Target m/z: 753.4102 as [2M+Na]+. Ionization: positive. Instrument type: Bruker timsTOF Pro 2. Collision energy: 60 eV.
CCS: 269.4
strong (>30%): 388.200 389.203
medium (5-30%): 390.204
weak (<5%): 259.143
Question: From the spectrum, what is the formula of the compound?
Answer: C22H27N3O2
Question: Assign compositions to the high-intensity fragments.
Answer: 388.200 C22H27N3NaO2+
Question: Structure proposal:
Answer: N(Cc1cc2ccccc2[nH]1)C(=O)CNC(=O)C12CC3CC(CC(C3)C1)C2
